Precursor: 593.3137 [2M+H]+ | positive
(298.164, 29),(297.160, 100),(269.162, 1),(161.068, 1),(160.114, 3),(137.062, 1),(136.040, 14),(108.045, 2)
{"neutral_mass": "296.1525", "formula": "C18H20N2O2", "smiles": "c1c(C(=O)N2CCC(c3ccccc3)CC2)ccn(C)c1=O", "instrument": "Bruker timsTOF Pro 2", "collision_energy": "60 eV", "ccs": "248.4"}
